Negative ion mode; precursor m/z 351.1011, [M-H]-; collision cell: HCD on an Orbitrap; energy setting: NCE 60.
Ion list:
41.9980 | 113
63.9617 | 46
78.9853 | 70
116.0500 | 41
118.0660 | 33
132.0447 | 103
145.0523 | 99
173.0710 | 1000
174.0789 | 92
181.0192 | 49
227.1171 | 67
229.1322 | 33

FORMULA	C16H20N2O5S
SMILES	CS(=O)(=O)N1CCc2cc(C(=O)N3CCCC(C(=O)O)C3)ccc21
